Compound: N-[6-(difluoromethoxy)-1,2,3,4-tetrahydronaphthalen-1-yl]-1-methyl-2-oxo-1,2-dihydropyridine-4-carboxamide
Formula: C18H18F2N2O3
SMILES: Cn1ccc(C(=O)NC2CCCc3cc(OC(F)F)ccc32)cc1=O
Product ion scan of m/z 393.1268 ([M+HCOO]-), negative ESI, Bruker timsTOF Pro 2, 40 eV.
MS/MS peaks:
BIG PEAKS [> 30 %]: 151.052 [C7H7N2O2-] 151.057 [C9H8FO-] | MID-SIZE PEAKS [5–30 %]: 80.051 108.045 [C6H6NO-] 108.049 157.047 [C8H7F2O-] 347.123 [C18H17F2N2O3-]
CCS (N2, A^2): 191.6
